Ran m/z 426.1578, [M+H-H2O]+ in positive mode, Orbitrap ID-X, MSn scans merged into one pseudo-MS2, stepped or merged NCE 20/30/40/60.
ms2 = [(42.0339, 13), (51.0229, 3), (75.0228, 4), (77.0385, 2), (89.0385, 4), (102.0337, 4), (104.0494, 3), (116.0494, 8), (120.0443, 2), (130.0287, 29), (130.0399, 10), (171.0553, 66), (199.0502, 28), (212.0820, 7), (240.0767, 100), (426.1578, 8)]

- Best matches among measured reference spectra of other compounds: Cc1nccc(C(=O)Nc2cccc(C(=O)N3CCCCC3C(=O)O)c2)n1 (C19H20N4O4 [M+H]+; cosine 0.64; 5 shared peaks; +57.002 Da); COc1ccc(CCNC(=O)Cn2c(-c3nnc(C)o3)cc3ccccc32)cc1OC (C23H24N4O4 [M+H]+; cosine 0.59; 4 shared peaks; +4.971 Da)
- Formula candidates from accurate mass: C14H28ClFN7O4P (-0.5 ppm), C17H18F5N9 (+1.3 ppm), C24H21N5O4 (+3.9 ppm), C14H30F4N3O4PS (-4.5 ppm); 98 CHNOPSFCl formulas within 5 ppm
- Composition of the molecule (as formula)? C24H21N5O4
- Rings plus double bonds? 17
- What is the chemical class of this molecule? Diazanaphthalenes / Benzodiazines
- NP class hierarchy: Alkaloids / Anthranilic acid alkaloids
- Structure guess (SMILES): CC1NC2N(C1=O)c1ccccc1C21CC2C(=O)N(C)C(O1)c1nc3ccccc3c(=O)n12
- Molecule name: Cottoquinazoline F
